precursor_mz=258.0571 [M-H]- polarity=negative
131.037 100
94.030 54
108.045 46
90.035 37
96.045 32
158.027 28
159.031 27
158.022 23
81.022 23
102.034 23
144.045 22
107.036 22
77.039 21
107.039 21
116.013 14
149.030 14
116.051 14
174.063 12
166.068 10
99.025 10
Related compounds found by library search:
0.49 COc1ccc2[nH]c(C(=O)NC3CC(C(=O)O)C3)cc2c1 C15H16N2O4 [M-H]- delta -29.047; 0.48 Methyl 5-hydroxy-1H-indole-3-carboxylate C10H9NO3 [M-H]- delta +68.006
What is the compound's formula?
C11H11F2NO4
Which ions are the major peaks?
159.031 C9H5NO2-, 131.037 C8H5NO-, 108.045 C6H6NO-, 96.045 C5H6NO-, 94.030 C5H4NO-
Present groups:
carboxylic acid, amide, furan
Output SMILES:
C(=O)(O)c1ccc(CNC(=O)C2(C)CC2(F)F)o1
What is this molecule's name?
5-{[(2,2-difluoro-1-methylcyclopropyl)formamido]methyl}furan-2-carboxylic acid
MS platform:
Bruker timsTOF Pro 2
Energy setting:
60 eV
Collision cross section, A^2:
161.7
